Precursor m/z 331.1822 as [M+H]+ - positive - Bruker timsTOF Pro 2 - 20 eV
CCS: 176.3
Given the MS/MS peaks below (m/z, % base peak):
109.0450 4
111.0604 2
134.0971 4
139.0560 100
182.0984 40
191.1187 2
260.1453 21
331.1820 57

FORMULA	C19H23FN2O2
GROUPS	amide; methoxy; tertiary amine; benzene ring; aryl fluoride
SMILES	Cc1c(C)cccc1NC(=O)CN(C)Cc1cc(F)ccc1OC
